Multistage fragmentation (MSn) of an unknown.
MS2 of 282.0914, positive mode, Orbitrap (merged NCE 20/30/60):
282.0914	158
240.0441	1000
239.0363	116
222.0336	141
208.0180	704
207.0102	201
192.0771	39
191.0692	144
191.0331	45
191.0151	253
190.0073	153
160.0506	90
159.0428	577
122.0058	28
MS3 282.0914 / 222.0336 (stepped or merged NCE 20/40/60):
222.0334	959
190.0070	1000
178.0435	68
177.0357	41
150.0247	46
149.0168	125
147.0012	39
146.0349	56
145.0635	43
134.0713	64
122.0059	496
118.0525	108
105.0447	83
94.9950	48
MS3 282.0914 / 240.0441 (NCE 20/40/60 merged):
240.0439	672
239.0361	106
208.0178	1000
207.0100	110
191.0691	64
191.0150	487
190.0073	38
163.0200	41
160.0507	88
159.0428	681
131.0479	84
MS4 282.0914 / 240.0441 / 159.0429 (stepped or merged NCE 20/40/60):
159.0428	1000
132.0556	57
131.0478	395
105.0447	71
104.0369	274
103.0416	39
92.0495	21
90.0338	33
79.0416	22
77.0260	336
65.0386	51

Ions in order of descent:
C12H16N3O3S+, minus C3H8O gives C9H8N3O2S+
C12H16N3O3S+, minus C3H6 gives C9H10N3O3S+, minus CH5O2S gives C8H5N3O+
ADDUCT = [M+H]+
FORMULA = C12H15N3O3S
CLASS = Organoheterocyclic compounds / Benzimidazoles
NAME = Ricobendazole
SMILES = c1(NC(=O)OC)nc2ccc([S+]([O-])CCC)cc2[nH]1
REPORTED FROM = Penicillium solitum
